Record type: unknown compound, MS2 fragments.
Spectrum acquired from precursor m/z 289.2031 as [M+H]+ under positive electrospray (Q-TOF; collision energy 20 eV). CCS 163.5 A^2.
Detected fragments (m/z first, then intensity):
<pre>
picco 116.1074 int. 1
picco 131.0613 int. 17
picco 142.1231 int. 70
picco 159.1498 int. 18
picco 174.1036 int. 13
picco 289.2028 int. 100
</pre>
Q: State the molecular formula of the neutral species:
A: C16H24N4O
Q: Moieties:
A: alcohol, secondary amine, tertiary amine, benzene ring, piperidine, pyrazole
Q: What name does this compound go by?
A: [1-(2-{[(1H-indazol-7-yl)methyl]amino}ethyl)piperidin-4-yl]methanol
Q: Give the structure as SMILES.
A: OCC1CCN(CCNCc2cccc3cn[nH]c23)CC1
